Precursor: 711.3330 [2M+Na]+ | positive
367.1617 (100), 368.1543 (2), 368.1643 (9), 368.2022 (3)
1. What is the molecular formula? C17H23F3N2O2
2. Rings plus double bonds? 6
3. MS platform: Bruker timsTOF Pro 2
4. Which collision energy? 60 eV
5. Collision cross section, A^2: 258.6
